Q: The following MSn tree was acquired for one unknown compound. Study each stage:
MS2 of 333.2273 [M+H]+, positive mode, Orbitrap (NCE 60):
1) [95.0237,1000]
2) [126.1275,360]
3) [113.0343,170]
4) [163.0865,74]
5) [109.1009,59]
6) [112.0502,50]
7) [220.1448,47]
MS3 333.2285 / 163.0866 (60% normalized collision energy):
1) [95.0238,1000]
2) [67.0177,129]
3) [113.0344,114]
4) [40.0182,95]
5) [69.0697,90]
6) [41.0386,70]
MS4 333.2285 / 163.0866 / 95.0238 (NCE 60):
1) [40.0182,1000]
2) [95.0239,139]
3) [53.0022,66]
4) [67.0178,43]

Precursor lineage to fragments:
C18H29N4O2+, minus C9H18N2O gives C9H11N2O+, minus C5H8 gives C4H3N2O+
Which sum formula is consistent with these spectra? C18H28N4O2
Can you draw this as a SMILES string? CC1(C)CCC(NC(=O)c2ccnn2C2CCCC2)(C(N)=O)CC1
